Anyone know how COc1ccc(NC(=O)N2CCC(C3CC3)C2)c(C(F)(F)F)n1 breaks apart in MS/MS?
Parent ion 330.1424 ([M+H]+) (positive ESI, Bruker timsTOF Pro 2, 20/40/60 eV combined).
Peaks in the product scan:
**+++ (> 30 %)** 310.1373, 330.1431
**++ (5–30 %)** 67.0553, 93.0705, 95.0861, 112.1127, 176.0462, 196.0525, 199.0321, 208.0524, 219.0384, 290.1307
**+ (≤ 5 %)** 77.0396, 81.0708, 91.0549, 138.0922, 171.0370, 193.0291
Ion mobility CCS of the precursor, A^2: 172.8
